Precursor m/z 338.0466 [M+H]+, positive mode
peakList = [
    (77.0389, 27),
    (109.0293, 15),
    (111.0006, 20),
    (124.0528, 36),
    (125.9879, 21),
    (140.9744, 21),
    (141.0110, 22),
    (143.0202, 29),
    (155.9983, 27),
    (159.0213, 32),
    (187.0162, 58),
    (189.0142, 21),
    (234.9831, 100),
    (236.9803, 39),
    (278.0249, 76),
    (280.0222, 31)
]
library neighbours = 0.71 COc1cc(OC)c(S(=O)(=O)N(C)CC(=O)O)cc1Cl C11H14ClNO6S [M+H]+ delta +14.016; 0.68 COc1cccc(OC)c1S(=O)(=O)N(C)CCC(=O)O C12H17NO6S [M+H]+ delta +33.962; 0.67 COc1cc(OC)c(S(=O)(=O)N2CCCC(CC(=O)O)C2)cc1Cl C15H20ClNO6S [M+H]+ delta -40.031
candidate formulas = C12H16ClNO6S (+1.9 ppm), C9H20ClNO6S2 (-8.1 ppm), C14H4FN7O3 (+10.0 ppm); 105 CHNOPSFCl formulas within 10 ppm
formula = C12H16ClNO6S
diagnostic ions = 77.0389 = phenyl
smiles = COc1cc(OC)c(S(=O)(=O)N(C)CCC(=O)O)cc1Cl
instrument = Bruker timsTOF Pro 2
collision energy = 20/40/60 eV combined
ccs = 168.6
